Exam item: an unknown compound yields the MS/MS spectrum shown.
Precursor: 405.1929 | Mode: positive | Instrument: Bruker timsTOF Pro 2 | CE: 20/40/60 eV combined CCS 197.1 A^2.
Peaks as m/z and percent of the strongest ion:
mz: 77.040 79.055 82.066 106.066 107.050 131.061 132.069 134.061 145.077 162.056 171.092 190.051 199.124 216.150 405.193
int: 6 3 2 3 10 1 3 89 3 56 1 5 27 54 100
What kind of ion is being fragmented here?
[M+H]+
Key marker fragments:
77.040 = phenyl
Suggest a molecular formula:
C23H24N4O3
Does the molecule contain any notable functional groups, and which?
amide, lactam, benzene ring, piperidine, imidazole
Can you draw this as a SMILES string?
O=C(CN1C(=O)COc2ccccc21)N1CCC(Cc2nc3ccccc3[nH]2)CC1
